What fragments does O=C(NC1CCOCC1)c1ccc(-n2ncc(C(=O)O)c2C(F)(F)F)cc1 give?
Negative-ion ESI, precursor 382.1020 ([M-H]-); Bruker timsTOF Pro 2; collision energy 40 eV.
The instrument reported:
# INTENSE (> 30 %)
219.1132	338.1127 [C16H15F3N3O2-]	291.0963
# MODERATE (5–30 %)
298.0978 [C16H13FN3O2-]	164.0307	244.1086 [C13H14N3O2-]	92.0500 [C6H6N-]	203.0942 [C12H13NO2-]	191.0445	117.0467	339.1080	311.0953	268.1092 [C15H14N3O2-]	171.0347
# FAINT (≤ 5 %)
243.1097	88.0005
